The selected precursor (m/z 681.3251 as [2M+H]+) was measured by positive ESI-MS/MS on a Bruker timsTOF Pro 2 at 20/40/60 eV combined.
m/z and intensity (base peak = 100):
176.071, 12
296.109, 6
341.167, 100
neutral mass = 340.1587
formula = C20H21FN2O2
rdbe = 11
